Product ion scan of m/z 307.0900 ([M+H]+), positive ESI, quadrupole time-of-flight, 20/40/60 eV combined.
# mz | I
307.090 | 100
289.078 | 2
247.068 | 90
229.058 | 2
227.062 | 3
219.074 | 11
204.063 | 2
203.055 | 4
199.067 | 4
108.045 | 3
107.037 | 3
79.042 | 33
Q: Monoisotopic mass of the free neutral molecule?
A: 306.0816
Q: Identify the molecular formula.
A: C15H12F2N2O3
Q: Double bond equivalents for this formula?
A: 10
Q: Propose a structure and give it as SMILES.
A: COC(=O)C(NC(=O)c1ccncc1)c1cc(F)ccc1F
